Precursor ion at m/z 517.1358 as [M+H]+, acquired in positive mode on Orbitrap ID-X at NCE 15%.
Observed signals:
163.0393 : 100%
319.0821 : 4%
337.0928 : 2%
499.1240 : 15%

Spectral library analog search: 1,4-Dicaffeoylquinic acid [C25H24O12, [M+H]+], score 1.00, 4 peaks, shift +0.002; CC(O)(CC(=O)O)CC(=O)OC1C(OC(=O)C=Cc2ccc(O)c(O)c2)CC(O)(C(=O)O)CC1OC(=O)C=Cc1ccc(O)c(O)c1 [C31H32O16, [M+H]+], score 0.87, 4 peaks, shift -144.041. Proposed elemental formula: C25H24O12. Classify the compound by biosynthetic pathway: Shikimates and Phenylpropanoids / Phenylpropanoids (C6-C3). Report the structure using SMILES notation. O=C(C=Cc1ccc(O)c(O)c1)OC1CC(O)(C(=O)O)CC(OC(=O)C=Cc2ccc(O)c(O)c2)C1O. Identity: Dicaffeoylquinic acid.
